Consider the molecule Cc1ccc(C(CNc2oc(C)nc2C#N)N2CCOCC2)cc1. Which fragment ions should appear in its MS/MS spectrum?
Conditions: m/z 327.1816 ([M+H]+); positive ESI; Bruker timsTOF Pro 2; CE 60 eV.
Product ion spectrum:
79.0289 42
88.0756 15
91.0544 16
105.0701 11
107.0245 14
115.0546 38
117.0703 100
127.0547 13
128.0625 23
129.0701 24
134.0969 7
144.0813 8
154.0653 11
CCS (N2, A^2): 179.3
